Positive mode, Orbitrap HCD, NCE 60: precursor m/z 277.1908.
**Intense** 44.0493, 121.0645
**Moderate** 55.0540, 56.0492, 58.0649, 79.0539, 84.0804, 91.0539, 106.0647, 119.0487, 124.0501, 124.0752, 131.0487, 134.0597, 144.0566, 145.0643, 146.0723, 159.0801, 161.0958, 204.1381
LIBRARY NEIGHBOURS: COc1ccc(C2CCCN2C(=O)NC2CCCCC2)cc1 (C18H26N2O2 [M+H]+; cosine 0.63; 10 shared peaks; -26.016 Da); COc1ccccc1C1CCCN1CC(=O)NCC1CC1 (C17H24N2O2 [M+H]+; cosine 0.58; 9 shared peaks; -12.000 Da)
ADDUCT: [M+H]+
FORMULA: C16H24N2O2
DIAGNOSTIC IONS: 91.0539 = benzyl/tropylium, 84.0804 = tetrahydropyridinium (piperidine type)
RDBE: 6
SMILES: COc1ccc(C2C(CNC(C)=O)CCCN2C)cc1
